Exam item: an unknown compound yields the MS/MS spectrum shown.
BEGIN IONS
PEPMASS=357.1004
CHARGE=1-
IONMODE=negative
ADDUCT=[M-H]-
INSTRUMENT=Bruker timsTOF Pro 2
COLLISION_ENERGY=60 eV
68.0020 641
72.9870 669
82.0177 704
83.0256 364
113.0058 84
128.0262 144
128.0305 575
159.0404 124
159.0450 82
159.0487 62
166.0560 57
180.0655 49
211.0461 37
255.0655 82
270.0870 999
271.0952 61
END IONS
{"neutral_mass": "358.1075", "precursor_ion": "C15H16F3N4OS-", "formula": "C15H17F3N4OS", "rdbe": "8", "smiles": "CCc1nnc(NC(=O)CN(C)Cc2ccc(C(F)(F)F)cc2)s1"}
